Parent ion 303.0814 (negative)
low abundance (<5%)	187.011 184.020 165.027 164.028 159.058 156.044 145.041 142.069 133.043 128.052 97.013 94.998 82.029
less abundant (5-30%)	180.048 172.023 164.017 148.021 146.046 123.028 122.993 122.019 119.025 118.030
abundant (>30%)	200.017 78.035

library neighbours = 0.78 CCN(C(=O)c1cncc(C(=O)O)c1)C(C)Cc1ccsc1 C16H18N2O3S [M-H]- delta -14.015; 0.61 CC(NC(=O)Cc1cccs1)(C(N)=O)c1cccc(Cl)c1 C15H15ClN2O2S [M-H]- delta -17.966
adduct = [M-H]-
neutral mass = 304.0882
formula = C15H16N2O3S
smiles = CC(Cc1ccsc1)N(C)C(=O)c1ccc(C(=O)O)nc1
name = 5-{methyl[1-(thiophen-3-yl)propan-2-yl]carbamoyl}pyridine-2-carboxylic acid
instrument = Bruker timsTOF Pro 2
collision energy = 60 eV
ccs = 178.4
